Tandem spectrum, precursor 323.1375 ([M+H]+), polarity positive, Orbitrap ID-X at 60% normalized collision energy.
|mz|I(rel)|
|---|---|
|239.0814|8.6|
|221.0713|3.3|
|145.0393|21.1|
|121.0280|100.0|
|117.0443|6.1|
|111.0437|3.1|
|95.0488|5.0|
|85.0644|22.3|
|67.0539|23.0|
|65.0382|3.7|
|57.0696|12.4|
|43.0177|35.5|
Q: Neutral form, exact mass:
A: 322.1317
Q: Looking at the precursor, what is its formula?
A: C19H19N2O3+
Q: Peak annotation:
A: 121.0280 C7H5O2+, 67.0539 C5H7+, 43.0177 C2H3O+
Q: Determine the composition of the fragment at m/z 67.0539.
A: C5H7+
Q: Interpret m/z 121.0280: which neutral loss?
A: C12H14N2O
Q: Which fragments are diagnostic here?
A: 57.0696 = butyl cation
Q: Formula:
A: C19H18N2O3
Q: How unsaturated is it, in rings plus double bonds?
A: 12
Q: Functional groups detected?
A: amide; nitrile; benzene ring
Q: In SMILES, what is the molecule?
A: N#Cc1ccccc1NC(=O)c1ccc(OCC2CCCO2)cc1
